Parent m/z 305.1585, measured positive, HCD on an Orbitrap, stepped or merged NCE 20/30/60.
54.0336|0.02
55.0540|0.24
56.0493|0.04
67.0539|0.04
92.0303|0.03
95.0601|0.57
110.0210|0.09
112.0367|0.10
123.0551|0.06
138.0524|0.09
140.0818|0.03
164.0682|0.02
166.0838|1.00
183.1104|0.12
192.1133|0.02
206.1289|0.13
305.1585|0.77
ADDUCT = [M+H]+
CANDIDATE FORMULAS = C13H19F3N4O (+0.4 ppm), C10H20F4N4O2 (-3.3 ppm), C10H21ClN8O (-4.8 ppm); 11 CHNOPSFCl formulas within 5 ppm
FORMULA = C13H19F3N4O
FRAGMENTS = 206.1289 C11H16N3O+; 183.1104 C7H14F3N2+; 166.0838 C7H11F3N+; 138.0524 C5H7F3N+; 112.0367 C3H5F3N+; 110.0210 C3H3F3N+; 95.0601 C5H7N2+; 55.0540 C4H7+
SMILES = Cn1cc(CC(=O)NC2CCN(CC(F)(F)F)CC2)cn1
